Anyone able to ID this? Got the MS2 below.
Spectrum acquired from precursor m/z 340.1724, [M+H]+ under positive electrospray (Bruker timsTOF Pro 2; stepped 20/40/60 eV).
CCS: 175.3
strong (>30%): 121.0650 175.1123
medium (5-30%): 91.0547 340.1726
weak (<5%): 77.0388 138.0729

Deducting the [M+H]+ adduct from the precursor gives 340.1724 - 1.0073 = 339.1651 Da.
Only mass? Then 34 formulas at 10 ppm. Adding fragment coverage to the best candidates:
C13H21N7O4 -1.1 ppm, 100%
C18H23F2NO3 +1.5 ppm, 100%
C16H20F3N5 -5.8 ppm, 100%
Fragment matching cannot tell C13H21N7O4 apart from C18H23F2NO3; the correct formula is C18H23F2NO3 (+1.5 ppm, RDBE 7).
Annotated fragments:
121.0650 C8H9O+, loss of C10H15F2NO2
91.0547 C7H7+, loss of C11H17F2NO3
It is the C18H23F2NO3 compound drawn as COc1cccc(C2(C(=O)N3CCC(OC(F)F)C3)CCCC2)c1.
Closely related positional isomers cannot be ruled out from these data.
